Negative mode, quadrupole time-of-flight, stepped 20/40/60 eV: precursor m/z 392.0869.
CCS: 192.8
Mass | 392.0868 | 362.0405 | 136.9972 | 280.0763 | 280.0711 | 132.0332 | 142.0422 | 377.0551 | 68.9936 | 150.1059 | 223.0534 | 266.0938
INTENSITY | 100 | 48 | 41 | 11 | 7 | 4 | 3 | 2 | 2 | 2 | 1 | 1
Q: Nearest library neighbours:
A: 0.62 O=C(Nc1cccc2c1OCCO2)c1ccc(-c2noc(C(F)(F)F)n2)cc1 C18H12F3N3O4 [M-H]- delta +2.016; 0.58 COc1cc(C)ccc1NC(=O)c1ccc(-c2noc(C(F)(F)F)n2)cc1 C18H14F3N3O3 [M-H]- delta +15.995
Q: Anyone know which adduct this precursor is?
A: [M-H]-
Q: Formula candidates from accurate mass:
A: C12H20Cl2F3N5O2 (-1.1 ppm), C18H14F3N3O4 (+1.4 ppm), C21H16ClF4N (+8.7 ppm), C18H20FN3O2S2 (-10.0 ppm); 164 CHNOPSFCl formulas within 10 ppm
Q: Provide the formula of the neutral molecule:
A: C18H14F3N3O4
Q: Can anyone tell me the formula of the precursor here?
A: C18H13F3N3O4-
Q: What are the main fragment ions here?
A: 362.0405 C16H7F3N3O4-; 136.9972 C3F3N2O-
Q: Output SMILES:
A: c1(C(=O)Nc2cc(OC)ccc2OC)ccc(-c2noc(C(F)(F)F)n2)cc1
